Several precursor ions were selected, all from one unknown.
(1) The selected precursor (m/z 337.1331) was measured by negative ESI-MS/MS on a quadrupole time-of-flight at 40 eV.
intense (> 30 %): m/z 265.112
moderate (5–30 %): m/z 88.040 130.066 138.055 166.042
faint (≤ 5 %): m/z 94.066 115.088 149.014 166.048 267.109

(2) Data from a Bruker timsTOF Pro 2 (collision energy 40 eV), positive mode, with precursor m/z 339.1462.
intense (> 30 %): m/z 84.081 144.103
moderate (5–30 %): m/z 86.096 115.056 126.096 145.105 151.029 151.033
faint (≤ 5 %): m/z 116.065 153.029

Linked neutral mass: 338.1404 from 337.1331 as [M-H]-; 338.1389 from 339.1462 as [M+H]+
1. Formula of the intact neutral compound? C17H23ClN2O3
2. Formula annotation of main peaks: from the [M-H]- precursor, 265.112 C14H18ClN2O-; 166.042 C9H9ClN-; 138.055 C7H8NO2-; 130.066 C9H8N-; 88.040 C3H6NO2-
3. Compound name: (2S)-N-[2-(3-chlorophenyl)cyclopropyl]-2-(2-methoxyacetamido)-3-methylbutanamide
4. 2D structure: COCC(=O)NC(C(=O)NC1CC1c1cccc(Cl)c1)C(C)C
